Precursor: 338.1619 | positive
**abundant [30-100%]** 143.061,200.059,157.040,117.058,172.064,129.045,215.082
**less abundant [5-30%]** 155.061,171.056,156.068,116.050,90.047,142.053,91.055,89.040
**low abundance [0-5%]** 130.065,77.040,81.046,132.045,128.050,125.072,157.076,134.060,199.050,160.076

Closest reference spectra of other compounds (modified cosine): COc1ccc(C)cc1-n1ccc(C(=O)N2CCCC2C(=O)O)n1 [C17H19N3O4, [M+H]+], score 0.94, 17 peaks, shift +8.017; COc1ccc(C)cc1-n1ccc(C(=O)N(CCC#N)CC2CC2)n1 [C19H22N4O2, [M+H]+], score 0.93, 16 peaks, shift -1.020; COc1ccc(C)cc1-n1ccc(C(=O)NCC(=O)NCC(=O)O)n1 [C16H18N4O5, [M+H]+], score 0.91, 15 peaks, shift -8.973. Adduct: [M+H]+. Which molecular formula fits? C18H19N5O2. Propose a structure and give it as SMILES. COc1ccc(C)cc1-n1ccc(C(=O)N2CC(n3cccn3)C2)n1. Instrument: Bruker timsTOF Pro 2. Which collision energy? 60 eV. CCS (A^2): 260.4.
